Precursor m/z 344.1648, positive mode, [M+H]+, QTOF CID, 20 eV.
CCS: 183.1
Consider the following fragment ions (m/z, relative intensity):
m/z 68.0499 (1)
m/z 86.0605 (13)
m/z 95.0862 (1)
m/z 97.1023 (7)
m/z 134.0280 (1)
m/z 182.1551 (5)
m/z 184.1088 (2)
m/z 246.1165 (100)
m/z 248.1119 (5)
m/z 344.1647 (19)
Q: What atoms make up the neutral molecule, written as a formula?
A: C15H25N3O4S
Q: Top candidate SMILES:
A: CCc1noc(C2CC(O)CN2S(=O)(=O)CC2CCCCC2)n1
